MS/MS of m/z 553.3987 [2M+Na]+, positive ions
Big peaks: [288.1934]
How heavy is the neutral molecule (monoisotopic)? 265.2042. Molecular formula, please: C16H27NO2. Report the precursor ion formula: C32H54N2NaO4+. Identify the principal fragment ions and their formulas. 288.1934 C16H27NNaO2+. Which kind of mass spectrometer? Bruker timsTOF Pro 2. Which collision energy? 20 eV. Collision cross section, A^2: 246.3.
